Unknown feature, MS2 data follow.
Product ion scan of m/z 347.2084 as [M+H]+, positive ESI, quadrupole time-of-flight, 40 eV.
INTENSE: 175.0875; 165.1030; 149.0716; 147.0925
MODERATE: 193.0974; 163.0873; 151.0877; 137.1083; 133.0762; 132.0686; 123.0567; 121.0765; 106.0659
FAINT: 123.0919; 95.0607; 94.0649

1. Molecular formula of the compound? C18H26N4O3
2. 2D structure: C1COCCC1c1nn(C)cc1C(=O)N1CCCC2C(=O)N(C)CC21
3. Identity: (4aR,7aS)-6-methyl-1-[1-methyl-3-(oxan-4-yl)-1H-pyrazole-4-carbonyl]-octahydro-1H-pyrrolo[3,4-b]pyridin-5-one
